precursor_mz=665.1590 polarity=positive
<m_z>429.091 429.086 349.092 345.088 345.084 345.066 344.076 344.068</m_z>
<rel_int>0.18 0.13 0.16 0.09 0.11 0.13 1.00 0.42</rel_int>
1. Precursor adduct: [2M+Na]+
2. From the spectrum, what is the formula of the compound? C16H16FNO3S
3. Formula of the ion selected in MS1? C32H32F2N2NaO6S2+
4. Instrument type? Bruker timsTOF Pro 2
5. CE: 20 eV
6. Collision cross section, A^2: 238.0
